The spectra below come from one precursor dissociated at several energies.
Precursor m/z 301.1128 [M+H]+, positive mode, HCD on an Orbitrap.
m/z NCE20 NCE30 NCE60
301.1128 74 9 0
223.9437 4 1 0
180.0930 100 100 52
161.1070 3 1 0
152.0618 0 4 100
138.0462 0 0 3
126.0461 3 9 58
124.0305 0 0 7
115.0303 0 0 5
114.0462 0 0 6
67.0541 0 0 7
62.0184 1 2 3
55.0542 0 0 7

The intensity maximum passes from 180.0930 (C9H11FN3+) at low energy to 152.0618 (C7H7FN3+) at high energy.
Q: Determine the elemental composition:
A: C12H17FN4O2S
Q: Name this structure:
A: N-[1-(5-fluoropyrimidin-2-yl)piperidin-3-yl]cyclopropanesulfonamide
Q: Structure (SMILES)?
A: O=S(=O)(NC1CCCN(c2ncc(F)cn2)C1)C1CC1
